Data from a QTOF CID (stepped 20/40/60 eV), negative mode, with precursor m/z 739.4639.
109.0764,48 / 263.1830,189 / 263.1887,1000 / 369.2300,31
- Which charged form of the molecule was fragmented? [2M-H]-
- Anyone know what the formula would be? C21H30N4O2
- Assign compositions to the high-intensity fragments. 369.2300 C21H29N4O2-, 263.1887 C14H23N4O-, 109.0764 C6H9N2-
- Output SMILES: CCc1nn(C)cc1C(=O)N(Cc1ccc(O)cc1)CC1CCCN1CC
